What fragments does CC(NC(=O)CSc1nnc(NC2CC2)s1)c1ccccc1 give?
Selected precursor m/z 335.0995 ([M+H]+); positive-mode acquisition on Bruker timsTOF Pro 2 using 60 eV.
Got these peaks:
77.038;35%|79.054;28%|84.044;2%|100.022;11%|103.054;27%|105.070;100%|110.071;3%
Collision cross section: 183.2
